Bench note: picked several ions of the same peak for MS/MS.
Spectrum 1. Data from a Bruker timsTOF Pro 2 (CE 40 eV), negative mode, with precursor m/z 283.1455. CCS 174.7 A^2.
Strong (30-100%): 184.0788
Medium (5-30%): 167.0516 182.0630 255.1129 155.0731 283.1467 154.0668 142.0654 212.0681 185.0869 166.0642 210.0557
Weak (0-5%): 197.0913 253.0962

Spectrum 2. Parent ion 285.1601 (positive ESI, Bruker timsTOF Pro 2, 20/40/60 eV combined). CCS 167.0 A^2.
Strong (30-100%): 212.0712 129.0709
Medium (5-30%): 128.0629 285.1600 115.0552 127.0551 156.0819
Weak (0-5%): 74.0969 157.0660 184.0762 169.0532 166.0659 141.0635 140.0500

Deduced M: 284.1528 from 283.1455 as [M-H]-; 284.1528 from 285.1601 as [M+H]+.
Formula	C17H20N2O2
Fragments	from the [M+H]+ precursor, 212.0712 C13H10NO2+, 184.0762 C12H10NO+, 156.0819 C11H10N+, 74.0969 C4H12N+
Name	N,N-diethyl-6-methyl-2-oxo-5-phenyl-1,2-dihydropyridine-3-carboxamide
Smiles	CCN(CC)C(=O)c1cc(-c2ccccc2)c(C)[nH]c1=O
